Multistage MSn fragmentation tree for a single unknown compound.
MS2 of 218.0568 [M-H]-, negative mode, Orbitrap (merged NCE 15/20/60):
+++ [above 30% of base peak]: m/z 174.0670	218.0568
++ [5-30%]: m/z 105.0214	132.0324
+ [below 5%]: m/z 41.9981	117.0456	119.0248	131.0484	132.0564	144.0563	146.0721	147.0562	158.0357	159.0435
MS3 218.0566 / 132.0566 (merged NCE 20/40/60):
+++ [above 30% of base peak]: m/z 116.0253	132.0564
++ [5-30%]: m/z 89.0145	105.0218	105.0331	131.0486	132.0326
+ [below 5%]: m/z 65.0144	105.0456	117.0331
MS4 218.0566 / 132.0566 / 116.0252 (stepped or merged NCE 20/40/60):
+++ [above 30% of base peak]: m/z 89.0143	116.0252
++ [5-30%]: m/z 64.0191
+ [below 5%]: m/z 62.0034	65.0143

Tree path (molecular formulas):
C10H8N3O3-, minus C3H2O3 gives C7H6N3-, minus CH4 gives C6H2N3-
FORMULA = C10H9N3O3
SMILES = Cn1cc(-n2cc(C(=O)O)ccc2=O)cn1
